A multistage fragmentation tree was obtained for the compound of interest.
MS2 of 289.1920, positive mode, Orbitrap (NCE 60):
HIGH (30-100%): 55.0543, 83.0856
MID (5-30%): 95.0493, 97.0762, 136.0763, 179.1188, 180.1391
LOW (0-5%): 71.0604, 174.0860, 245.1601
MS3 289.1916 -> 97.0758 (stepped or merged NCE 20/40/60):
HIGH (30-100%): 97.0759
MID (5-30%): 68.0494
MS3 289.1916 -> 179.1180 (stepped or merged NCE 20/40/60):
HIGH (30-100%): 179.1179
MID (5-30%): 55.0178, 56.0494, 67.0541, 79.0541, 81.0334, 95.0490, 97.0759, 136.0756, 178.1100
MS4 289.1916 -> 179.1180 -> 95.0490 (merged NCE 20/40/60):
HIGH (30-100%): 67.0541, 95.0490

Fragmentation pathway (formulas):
C17H25N2O2+ -(C12H16O2)-> C5H9N2+
C17H25N2O2+ -(C7H10O)-> C10H15N2O+ -(C4H8N2)-> C6H7O+
1. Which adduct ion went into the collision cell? [M+H-H2O]+
2. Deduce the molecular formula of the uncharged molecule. C17H26N2O3
3. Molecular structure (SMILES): C1CN(C(=O)C2CCCCC2)CCN1CC(O)c1ccco1
